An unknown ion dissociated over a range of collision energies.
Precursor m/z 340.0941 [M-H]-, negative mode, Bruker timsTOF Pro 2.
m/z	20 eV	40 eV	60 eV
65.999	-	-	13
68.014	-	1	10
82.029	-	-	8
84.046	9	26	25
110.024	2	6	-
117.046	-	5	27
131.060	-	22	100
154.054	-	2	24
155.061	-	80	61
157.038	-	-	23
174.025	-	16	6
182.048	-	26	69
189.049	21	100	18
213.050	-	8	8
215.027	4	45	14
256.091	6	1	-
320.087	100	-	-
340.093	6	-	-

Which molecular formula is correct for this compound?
C15H17F2N3O2S
Compound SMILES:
c1cc(C)sc1-c1ncccc1NC(=O)N(CCO)CC(F)F
What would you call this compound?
3-(2,2-difluoroethyl)-3-(2-hydroxyethyl)-1-[2-(5-methylthiophen-2-yl)pyridin-3-yl]urea
